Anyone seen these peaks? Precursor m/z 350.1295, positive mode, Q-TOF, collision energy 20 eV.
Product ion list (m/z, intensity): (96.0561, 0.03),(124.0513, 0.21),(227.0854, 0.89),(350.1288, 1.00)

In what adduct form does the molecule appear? [M+H]+
Q: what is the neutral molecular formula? C15H19N5O3S
Which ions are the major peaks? 227.0854 C10H15N2O2S+, 124.0513 C5H6N3O+, 96.0561 C4H6N3+
Structural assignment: O=C(CCc1nnc[nH]1)N1CCN(S(=O)(=O)c2ccccc2)CC1
